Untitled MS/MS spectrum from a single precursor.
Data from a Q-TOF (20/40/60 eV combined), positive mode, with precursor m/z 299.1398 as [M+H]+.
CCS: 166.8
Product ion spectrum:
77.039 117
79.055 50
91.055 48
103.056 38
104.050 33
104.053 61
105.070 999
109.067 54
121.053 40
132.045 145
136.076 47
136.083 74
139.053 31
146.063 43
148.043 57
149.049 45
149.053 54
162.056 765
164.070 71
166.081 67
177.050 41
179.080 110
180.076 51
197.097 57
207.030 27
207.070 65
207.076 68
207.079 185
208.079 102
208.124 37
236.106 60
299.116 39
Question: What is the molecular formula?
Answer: C17H18N2O3
Question: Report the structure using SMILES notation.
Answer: COc1ccc(NC(=O)C(=O)NCc2ccc(C)cc2)cc1
